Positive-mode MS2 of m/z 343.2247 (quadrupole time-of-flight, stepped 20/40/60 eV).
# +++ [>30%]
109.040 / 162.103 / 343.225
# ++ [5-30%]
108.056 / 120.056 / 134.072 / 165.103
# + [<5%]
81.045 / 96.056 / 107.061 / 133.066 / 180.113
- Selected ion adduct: [M+H]+
- What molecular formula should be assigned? C18H26N6O
- Top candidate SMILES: n1c(C(=O)NC2CCCN(c3cccnn3)C2)cc(C)n1C(C)CC
